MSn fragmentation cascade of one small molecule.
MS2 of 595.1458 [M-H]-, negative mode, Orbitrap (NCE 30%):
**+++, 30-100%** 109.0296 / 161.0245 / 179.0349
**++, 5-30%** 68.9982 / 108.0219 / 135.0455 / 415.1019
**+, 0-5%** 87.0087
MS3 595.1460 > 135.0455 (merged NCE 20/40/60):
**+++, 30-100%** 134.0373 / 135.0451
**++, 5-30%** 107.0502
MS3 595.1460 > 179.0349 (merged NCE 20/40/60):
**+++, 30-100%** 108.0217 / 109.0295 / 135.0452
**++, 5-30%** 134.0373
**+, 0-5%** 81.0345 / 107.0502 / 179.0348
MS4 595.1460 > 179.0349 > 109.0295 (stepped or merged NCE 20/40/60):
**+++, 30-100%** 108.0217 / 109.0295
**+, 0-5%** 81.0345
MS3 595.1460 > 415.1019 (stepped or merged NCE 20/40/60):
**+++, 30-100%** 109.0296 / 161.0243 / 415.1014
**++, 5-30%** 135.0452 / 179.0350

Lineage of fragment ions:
C30H27O13- -(C22H20O11)-> C8H7O2-
C30H27O13- -(C21H20O9)-> C9H7O4- -(C3H2O2)-> C6H5O2-
C30H27O13- -(C9H8O4)-> C21H19O9-
1. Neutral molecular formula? C30H28O13
2. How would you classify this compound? Lipids and lipid-like molecules > Saccharolipids
3. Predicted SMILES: O=C1C=CC(O)(C=CC(=O)OCC2OC(Oc3ccc(O)cc3)C(O)C(OC(=O)C=CC3(O)C=CC(=O)C=C3)C2O)C=C1
